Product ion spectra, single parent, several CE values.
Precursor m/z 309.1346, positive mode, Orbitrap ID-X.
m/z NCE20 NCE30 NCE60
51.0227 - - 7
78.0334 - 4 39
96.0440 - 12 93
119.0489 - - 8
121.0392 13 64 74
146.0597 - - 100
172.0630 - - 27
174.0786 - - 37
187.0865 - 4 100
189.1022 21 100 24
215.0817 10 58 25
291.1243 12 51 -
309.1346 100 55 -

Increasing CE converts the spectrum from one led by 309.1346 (C17H17N4O2+) to one led by 187.0865 (C11H11N2O+).
ADDUCT	[M+H]+
FRAGMENTS	291.1243 C17H15N4O+, 215.0817 C12H11N2O2+, 189.1022 C11H13N2O+, 187.0865 C11H11N2O+, 174.0786 C10H10N2O+, 172.0630 C10H8N2O+, 121.0392 C6H5N2O+, 78.0334 C5H4N+
FORMULA	C17H16N4O2
NAME	EiM08-38451
SMILES	COc1ccc(-c2cc(C(=O)Nc3ccccn3)n(C)n2)cc1
